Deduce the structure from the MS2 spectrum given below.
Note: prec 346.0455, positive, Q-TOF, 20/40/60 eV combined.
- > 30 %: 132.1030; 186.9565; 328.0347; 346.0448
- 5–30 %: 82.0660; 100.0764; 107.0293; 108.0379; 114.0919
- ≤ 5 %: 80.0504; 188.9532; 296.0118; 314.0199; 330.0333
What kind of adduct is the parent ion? [M+H]+. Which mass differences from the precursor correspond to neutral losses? H2O (water) to 328.0347. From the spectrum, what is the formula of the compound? C14H17BrFNO3. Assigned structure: C1(CO)CC(OC)CN1C(=O)Cc1cc(F)ccc1Br.
